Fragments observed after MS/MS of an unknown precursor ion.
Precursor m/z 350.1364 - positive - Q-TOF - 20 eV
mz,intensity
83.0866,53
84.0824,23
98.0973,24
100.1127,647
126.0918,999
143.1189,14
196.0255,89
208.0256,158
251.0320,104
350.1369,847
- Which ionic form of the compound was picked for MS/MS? [M+H]+
- Neutral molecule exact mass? 349.1283
- Report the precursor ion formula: C17H24N3OS2+
- Which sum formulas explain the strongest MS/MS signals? 251.0320 C11H11N2OS2+, 208.0256 C10H10NS2+, 196.0255 C9H10NS2+, 126.0918 C7H12NO+, 100.1127 C6H14N+, 83.0866 C6H11+
- Peak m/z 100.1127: C6H14N+
- Interpret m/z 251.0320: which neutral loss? C6H13N
- Are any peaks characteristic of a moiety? 84.0824 = tetrahydropyridinium (piperidine type)
- Formula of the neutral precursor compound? C17H23N3OS2
- Unsaturation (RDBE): 8
- What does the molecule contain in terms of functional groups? urea, piperidine, thiophene, thiazole
- 2D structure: Cc1nc(-c2ccc(CCNC(=O)N3CCCC(C)C3)s2)cs1
